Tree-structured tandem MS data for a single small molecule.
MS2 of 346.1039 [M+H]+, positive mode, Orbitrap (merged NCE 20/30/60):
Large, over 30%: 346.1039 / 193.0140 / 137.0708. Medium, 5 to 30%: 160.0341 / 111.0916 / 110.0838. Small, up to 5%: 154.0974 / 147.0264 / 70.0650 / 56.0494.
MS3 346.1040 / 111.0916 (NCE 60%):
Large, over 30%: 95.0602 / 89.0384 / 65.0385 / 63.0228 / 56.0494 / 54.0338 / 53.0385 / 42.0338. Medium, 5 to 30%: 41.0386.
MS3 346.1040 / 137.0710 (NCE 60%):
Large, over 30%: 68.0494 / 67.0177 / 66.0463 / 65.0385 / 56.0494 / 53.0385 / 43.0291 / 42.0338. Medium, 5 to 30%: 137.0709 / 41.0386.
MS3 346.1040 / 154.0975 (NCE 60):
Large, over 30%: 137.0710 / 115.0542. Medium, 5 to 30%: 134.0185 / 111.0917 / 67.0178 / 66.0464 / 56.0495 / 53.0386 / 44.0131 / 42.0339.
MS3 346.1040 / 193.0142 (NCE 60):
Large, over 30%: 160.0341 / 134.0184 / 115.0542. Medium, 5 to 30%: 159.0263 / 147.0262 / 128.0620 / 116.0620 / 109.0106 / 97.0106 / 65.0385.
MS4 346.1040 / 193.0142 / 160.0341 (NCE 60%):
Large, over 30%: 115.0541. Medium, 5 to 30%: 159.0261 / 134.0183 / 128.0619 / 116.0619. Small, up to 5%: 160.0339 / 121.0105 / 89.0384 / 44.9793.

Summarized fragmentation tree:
C17H20N3OS2+, minus C11H9NOS2 gives C6H11N2+
C17H20N3OS2+, minus C10H11NS2 gives C7H9N2O+
C17H20N3OS2+, minus C10H8S2 gives C7H12N3O+
C17H20N3OS2+, minus C7H11N3O gives C10H9S2+, minus HS gives C10H8S+
Formula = C17H19N3OS2
Smiles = c1(CCNC(=O)c2c(C)nn(C)c2C)ccc(-c2cccs2)s1
